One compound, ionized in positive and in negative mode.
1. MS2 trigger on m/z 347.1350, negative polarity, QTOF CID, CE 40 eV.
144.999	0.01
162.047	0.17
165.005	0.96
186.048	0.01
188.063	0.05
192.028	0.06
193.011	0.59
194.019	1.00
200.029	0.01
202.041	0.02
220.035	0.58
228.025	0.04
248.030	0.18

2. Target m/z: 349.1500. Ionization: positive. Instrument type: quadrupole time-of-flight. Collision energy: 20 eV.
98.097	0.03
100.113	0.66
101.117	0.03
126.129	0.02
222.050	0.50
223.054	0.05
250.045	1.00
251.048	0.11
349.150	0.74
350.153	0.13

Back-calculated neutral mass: 348.1423 from 347.1350 as [M-H]-; 348.1427 from 349.1500 as [M+H]+.
Which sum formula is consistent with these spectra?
C17H21FN4OS
Assigned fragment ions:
from the [M+H]+ precursor, 250.045 C11H9FN3OS+, 222.050 C10H9FN3S+, 100.113 C6H14N+
Annotated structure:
CC1CCN(C(=O)C(C)Sc2nc(-c3ccccc3F)n[nH]2)CC1
